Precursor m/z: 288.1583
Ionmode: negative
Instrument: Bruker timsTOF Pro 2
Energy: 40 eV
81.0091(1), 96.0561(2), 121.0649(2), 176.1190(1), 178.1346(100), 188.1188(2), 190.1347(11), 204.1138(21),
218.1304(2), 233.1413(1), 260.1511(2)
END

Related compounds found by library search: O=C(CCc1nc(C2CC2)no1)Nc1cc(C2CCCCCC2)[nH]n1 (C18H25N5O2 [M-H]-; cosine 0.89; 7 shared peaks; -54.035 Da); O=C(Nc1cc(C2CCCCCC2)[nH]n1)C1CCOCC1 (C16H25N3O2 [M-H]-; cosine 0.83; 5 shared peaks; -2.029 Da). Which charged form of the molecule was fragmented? [M-H]-. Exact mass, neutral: 289.1651. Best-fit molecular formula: C13H19N7O. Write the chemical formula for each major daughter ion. 204.1138 C11H14N3O-, 190.1347 C11H16N3-, 178.1346 C10H16N3-. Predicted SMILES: O=C(Cn1cnnn1)Nc1cc(C2CCCCCC2)[nH]n1.
